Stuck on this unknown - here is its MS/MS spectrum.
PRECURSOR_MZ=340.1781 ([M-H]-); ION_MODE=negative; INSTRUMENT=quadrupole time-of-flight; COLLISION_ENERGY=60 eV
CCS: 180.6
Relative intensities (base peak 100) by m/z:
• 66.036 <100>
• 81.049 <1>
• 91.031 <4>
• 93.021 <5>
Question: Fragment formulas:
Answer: 91.031 C5H3N2-; 66.036 C4H4N-
Question: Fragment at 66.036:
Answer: C4H4N-
Question: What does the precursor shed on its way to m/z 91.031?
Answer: C13H19N3O2
Question: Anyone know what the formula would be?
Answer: C18H23N5O2
Question: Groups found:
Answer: amide, lactam, imidazole
Question: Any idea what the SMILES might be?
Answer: Cn1ccnc1C1C(CNC(=O)c2cc[nH]c2)CCC(=O)N1C1CC1
